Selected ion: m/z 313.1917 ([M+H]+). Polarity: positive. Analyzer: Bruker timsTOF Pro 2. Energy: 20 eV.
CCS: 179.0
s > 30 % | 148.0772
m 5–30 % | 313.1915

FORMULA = C19H24N2O2
FRAGMENTS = 148.0772 C9H10NO+
GROUPS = amide, methoxy, aniline nitrogen, benzene ring
SMILES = c1c(C)ccc(OC)c1CCNC(=O)c1ccc(N(C)C)cc1
